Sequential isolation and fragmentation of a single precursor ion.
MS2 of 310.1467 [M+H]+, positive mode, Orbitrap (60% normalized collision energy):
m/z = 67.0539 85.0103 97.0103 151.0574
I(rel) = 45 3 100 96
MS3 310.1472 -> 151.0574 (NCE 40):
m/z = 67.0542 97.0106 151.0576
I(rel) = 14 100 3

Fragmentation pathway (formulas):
C16H24NO3S+ -(C7H13NO3)-> C9H11S+
1. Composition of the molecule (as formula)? C16H23NO3S
2. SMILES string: CN(CC1COCCO1)C(=O)C1(c2cccs2)CCCC1
